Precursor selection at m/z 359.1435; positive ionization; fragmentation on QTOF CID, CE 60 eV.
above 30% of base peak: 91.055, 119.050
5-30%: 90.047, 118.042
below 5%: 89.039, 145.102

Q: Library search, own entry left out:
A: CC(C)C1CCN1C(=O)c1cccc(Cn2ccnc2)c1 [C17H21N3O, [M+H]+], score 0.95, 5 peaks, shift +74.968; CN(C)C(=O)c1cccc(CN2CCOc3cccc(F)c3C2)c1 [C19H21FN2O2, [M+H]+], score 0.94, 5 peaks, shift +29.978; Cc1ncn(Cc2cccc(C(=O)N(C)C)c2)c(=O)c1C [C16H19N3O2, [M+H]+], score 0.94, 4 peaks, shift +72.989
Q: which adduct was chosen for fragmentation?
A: [M+H]+
Q: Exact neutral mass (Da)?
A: 358.1351
Q: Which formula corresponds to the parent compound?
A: C19H22N2O3S
Q: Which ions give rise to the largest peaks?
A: 119.050 C8H7O+; 118.042 C8H6O+; 91.055 C7H7+; 90.047 C7H6+
Q: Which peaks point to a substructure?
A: 91.055 = benzyl/tropylium
Q: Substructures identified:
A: amide; sulfonamide; benzene ring; piperidine
Q: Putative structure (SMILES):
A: NS(=O)(=O)Cc1cccc(C(=O)N2CCC(c3ccccc3)CC2)c1
